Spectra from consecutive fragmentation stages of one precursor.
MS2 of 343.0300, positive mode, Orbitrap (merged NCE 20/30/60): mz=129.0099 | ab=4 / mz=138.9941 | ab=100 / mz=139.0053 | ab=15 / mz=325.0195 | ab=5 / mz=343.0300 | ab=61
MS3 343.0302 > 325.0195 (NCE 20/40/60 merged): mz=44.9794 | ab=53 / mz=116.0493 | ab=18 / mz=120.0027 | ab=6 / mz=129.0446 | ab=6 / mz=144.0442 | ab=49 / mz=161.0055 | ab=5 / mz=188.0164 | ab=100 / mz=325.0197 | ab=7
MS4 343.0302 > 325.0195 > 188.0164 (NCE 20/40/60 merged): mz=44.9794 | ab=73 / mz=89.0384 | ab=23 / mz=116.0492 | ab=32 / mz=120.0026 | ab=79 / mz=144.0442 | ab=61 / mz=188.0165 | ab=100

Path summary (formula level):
C17H12ClN2O2S+ -(H2O)-> C17H10ClN2OS+ -(C7H4ClN)-> C10H6NOS+
{"adduct": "[M+H]+", "formula": "C17H11ClN2O2S", "smiles": "O=C(Nc1nc2c(s1)COc1ccccc1-2)c1ccccc1Cl"}
